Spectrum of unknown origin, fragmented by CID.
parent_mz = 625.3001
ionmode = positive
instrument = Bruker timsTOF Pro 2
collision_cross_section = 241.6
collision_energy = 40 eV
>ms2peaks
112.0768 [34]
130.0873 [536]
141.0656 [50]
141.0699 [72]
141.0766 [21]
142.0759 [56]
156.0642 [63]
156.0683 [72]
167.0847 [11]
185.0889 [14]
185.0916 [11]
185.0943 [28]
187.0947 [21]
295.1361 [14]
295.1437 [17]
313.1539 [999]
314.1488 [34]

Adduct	[2M+H]+
Formula	C18H20N2O3
Smiles	CC1(C(=O)O)CCN(C(=O)NCc2ccc3ccccc3c2)C1
Name	3-methyl-1-{[(naphthalen-2-yl)methyl]carbamoyl}pyrrolidine-3-carboxylic acid
